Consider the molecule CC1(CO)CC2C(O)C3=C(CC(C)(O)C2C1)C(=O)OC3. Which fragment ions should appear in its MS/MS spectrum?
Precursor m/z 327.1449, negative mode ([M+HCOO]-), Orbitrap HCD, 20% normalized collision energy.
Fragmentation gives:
> 30 %: 44.998 [CHO2-], 281.138 [C15H21O5-]
5–30 %: 237.149 [C14H21O3-], 327.143
≤ 5 %: 263.127 [C15H19O4-]
